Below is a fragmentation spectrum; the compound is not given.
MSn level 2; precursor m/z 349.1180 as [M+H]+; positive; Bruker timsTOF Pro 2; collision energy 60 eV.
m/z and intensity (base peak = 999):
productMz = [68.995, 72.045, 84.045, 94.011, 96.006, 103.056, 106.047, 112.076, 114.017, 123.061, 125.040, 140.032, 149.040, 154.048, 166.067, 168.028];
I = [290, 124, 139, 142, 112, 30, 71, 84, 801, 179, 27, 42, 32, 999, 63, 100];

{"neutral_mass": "348.1097", "formula": "C15H16F4N2O3", "groups": "amide, benzene ring, trifluoromethyl, aryl fluoride", "smiles": "c1ccc(F)c2c1OCCN(C(=O)C(C)(C)NC(=O)C(F)(F)F)C2"}
